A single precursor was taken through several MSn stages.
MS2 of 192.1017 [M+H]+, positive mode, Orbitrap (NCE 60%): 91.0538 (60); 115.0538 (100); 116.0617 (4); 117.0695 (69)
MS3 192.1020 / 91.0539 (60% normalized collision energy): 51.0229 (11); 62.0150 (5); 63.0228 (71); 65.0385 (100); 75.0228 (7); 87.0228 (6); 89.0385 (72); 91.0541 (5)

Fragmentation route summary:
C11H14NO2+, minus C4H7NO2 gives C7H7+
{"formula": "C11H13NO2", "smiles": "O=C(O)CNC1Cc2ccccc2C1"}
